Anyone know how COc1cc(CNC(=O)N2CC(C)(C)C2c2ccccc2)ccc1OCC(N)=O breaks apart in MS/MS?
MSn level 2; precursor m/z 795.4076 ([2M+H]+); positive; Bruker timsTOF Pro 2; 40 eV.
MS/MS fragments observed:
(182.082 2) <C9H12NO3+>
(188.108 5) <C12H14NO+>
(192.066 5) <C10H10NO3+>
(194.081 15) <C10H12NO3+>
(217.134 10) <C13H17N2O+>
(237.087 100) <C11H13N2O4+>
(266.114 16) <C12H16N3O4+>
(398.209 28) <C22H28N3O4+>
CCS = 275.3
